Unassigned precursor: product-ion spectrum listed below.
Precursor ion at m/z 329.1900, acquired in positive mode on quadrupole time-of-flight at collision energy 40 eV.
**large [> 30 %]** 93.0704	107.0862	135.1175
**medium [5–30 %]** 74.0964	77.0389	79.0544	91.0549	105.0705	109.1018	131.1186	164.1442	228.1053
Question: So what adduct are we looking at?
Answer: [M+H]+
Question: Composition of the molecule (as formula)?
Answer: C16H28N2O3S
Question: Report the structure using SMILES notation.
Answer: CC(C)CNC(=O)CN1C2CC3CCC2(CS1(=O)=O)C3(C)C
